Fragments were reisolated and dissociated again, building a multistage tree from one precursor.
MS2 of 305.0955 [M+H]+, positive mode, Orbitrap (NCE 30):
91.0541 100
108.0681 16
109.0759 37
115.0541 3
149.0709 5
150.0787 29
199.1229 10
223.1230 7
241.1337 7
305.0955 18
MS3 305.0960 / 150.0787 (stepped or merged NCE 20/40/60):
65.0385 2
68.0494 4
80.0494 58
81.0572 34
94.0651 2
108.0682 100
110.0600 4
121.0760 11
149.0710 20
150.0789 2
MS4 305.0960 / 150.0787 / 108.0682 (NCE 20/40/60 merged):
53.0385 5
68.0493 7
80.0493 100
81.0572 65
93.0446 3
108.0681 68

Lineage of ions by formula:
C15H17N2O3S+, minus C7H7O2S gives C8H10N2O+, minus C2H2O gives C6H8N2+
- Determine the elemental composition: C15H16N2O3S
- Write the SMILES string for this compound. Cc1ccnc(NC(=O)CS(=O)(=O)Cc2ccccc2)c1
